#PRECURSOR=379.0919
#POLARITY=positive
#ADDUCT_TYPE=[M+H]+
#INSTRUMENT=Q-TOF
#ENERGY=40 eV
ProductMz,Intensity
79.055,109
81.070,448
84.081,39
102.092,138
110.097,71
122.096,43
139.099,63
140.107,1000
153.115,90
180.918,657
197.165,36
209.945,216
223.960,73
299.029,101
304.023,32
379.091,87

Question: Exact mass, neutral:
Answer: 378.0839
Question: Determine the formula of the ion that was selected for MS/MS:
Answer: C15H24ClN2O3S2+
Question: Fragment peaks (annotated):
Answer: 180.918 C4H2ClO2S2+; 140.107 C8H14NO+; 81.070 C6H9+
Question: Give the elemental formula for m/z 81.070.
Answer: C6H9+
Question: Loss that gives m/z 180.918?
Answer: C11H22N2O
Question: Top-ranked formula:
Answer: C15H23ClN2O3S2
Question: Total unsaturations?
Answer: 5
Question: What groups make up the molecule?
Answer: tertiary amine, sulfonamide, morpholine, thiophene, aryl chloride
Question: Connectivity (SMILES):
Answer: CN(C)CC1COC2(CCCC2)CN1S(=O)(=O)c1sccc1Cl
